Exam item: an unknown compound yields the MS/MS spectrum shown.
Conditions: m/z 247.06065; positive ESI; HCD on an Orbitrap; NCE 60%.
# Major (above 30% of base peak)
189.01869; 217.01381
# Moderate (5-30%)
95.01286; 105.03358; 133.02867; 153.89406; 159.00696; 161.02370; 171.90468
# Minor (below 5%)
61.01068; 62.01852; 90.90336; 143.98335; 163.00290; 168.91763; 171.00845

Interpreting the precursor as [M+H]+ gives M = 247.06065 - 1.0073, i.e. 246.0534 Da.
5 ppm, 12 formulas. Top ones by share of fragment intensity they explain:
C6H16ClN2O4P -1.0 ppm, 46%
C5H12ClFN4O4 +1.1 ppm, 78%
C13H10O5 +2.2 ppm, 87%
C11H12F2O2S +3.1 ppm, 89%
Coverage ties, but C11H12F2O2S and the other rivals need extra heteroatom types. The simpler C13H10O5 is right (+2.2 ppm; RDBE 9).
Interpretation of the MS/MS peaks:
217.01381 C11H5O5+, loss of C2H6
189.01869 C10H5O4+, loss of C3H6O
Substructures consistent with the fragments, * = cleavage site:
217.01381 *Oc1c2ccoc2c(O*)c2oc(=O)ccc12
Biosynthetic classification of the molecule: Shikimates and Phenylpropanoids; Coumarins; Furocoumarins
Which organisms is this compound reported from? Apium graveolens, Toddalia asiatica and 78 more
Identity: Isopimpinellin, C13H10O5, structure COc1c2ccoc2c(OC)c2oc(=O)ccc12.
A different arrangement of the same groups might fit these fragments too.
